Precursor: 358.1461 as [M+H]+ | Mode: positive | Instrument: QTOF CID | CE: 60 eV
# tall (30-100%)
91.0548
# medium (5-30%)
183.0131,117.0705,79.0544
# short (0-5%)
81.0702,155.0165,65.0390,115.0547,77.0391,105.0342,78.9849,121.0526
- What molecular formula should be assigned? C20H23NO3S
- SMILES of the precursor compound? CS(=O)(=O)c1cccc(C(=O)NCC2(c3ccccc3)CCCC2)c1
